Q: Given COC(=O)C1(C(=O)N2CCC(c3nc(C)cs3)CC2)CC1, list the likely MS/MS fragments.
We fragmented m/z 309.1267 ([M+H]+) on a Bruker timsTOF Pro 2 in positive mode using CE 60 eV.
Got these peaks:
Peak m/z:
82.0652, 95.0133, 97.0290, 100.0218, 112.0224, 113.0294, 126.0372, 127.0412, 137.0304, 138.0376, 139.0449, 150.0379, 151.0451, 164.0534, 166.0695, 209.0742
intensity:
16, 100, 25, 26, 30, 17, 13, 19, 42, 63, 41, 42, 49, 18, 68, 20
label:
C5H8N+, C5H3O2+, C5H5O2+, C4H6NS+, C5H6NS+, C5H7NS+, C6H8NS+, -, C7H7NS+, C7H8NS+, C7H9NS+, C8H8NS+, C8H9NS+, C9H10NS+, C9H12NS+, C10H13N2OS+
Ion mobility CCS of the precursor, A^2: 164.3
